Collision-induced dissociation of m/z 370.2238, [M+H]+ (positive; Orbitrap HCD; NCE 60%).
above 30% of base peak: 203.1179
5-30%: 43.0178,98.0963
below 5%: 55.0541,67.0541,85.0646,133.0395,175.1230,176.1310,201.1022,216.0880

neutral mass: 369.2165
precursor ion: C20H28N5O2+
fragments: 203.1179 C12H15N2O+, 98.0963 C6H12N+, 43.0178 C2H3O+
formula: C20H27N5O2
rdbe: 10
groups: amide, aniline nitrogen, pyridine, piperidine, pyrazole
smiles: CC1CCN(c2ccc(C(=O)Nc3cnn(CC4CCCO4)c3)cn2)CC1
